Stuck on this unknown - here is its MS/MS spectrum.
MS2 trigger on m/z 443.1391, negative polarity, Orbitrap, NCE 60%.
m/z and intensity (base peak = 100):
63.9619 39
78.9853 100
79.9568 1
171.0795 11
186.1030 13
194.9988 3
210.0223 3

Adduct [M+HCOO]- -> M = 443.1391 - 44.9982 = 398.1409 Da
Elemental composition C20H22N4O3S (-0.9 ppm, RDBE 12), picked from 70 formulas within 5 ppm.
MS2 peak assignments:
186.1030 C11H12N3-, loss of C10H11NO5S
78.9853 CH3O2S-, loss of C20H20N4O3
63.9619 O2S-, loss of C21H23N4O3
Product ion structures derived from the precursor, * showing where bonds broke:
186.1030 *Nc1c(-c2ccccc2)c(C)nn1C
78.9853 *S(C)(=O)=O
The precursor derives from 3-(1,3-dimethyl-4-phenyl-1H-pyrazol-5-yl)-1-[4-(methanesulfonylmethyl)phenyl]urea (C20H22N4O3S), SMILES Cc1nn(C)c(NC(=O)Nc2ccc(CS(C)(=O)=O)cc2)c1-c1ccccc1.
